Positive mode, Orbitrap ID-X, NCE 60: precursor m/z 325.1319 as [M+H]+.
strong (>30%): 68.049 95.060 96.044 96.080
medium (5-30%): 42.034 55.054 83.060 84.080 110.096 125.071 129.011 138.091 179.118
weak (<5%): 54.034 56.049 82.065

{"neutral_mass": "324.1256", "precursor_ion": "C14H21N4O3S+", "fragments": "96.044 C5H6NO+, 95.060 C5H7N2+, 68.049 C4H6N+", "diagnostic_ions": "84.080 = tetrahydropyridinium (piperidine type)", "formula": "C14H20N4O3S", "rdbe": "7", "groups": "sulfone; tertiary amine; piperidine; imidazole", "smiles": "c1cn(C)c(S(=O)(=O)C2CCN(Cc3cc(C)no3)CC2)n1"}
